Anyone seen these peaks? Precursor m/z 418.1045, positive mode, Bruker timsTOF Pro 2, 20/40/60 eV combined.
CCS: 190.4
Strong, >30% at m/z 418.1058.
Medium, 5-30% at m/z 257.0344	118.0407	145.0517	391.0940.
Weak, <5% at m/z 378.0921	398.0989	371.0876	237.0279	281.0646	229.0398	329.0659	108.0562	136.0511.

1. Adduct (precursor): [M+H]+
2. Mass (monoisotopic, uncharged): 417.0961
3. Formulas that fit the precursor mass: C12H21F6N3O2S2 (-1.7 ppm), C18H11F4N7O (+2.6 ppm), C12H23ClF3NO9 (-9.9 ppm); 218 CHNOPSFCl formulas within 10 ppm
4. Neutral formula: C18H11F4N7O
5. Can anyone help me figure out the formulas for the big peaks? 398.0989 C18H11F3N7O+; 378.0921 C18H10F2N7O+; 257.0344 C11H5F4N2O+
6. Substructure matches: amide; benzene ring; pyridine; pyrazole; trifluoromethyl; aryl fluoride
7. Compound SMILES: O=C(Nc1ccc(-n2nccn2)nc1)c1cnn(-c2ccccc2F)c1C(F)(F)F
